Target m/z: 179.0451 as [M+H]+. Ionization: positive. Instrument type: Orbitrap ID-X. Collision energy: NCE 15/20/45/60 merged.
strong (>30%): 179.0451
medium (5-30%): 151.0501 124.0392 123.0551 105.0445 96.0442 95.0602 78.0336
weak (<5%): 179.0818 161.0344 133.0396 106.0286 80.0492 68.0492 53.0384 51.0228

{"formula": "C8H6N2O3", "smiles": "O=C1Cc2c(C(=O)O)ccnc2N1"}
